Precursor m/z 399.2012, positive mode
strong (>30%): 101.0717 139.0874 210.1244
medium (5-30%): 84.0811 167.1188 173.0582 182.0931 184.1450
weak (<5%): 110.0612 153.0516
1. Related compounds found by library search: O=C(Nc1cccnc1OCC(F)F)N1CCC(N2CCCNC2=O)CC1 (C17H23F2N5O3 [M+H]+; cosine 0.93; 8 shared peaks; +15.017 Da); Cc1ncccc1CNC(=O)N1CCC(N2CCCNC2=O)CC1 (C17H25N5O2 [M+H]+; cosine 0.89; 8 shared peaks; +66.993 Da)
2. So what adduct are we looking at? [M+H]+
3. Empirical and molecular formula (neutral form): C19H25F3N4O2
4. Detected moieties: urea; benzene ring; piperidine; trifluoromethyl
5. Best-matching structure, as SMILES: O=C(NCc1ccccc1CC(F)(F)F)N1CCC(N2CCCNC2=O)CC1
6. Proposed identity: 4-(2-oxo-1,3-diazinan-1-yl)-N-{[2-(2,2,2-trifluoroethyl)phenyl]methyl}piperidine-1-carboxamide
7. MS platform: Bruker timsTOF Pro 2
8. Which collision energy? 40 eV
9. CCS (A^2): 187.5
